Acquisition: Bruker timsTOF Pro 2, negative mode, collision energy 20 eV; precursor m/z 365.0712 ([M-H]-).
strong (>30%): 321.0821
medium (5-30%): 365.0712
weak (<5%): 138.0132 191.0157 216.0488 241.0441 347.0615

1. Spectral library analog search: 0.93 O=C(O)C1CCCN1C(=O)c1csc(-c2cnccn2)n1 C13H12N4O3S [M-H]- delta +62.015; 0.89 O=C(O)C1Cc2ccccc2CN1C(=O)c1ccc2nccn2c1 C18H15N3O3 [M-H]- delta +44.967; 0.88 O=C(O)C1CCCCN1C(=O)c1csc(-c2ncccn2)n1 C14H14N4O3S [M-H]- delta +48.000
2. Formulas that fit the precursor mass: C18H14N4O3S (-0.5 ppm), C10H16ClFN8O2S (-1.3 ppm), C9H20ClFN4O6S (+2.4 ppm); 154 CHNOPSFCl formulas within 10 ppm
3. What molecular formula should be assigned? C18H14N4O3S
4. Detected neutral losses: CO2 (carbon dioxide) to 321.0821
5. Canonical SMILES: O=C(O)C1Cc2ccccc2CN1C(=O)c1csc(-c2ncccn2)n1
6. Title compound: 2-[2-(pyrimidin-2-yl)-1,3-thiazole-4-carbonyl]-1,2,3,4-tetrahydroisoquinoline-3-carboxylic acid
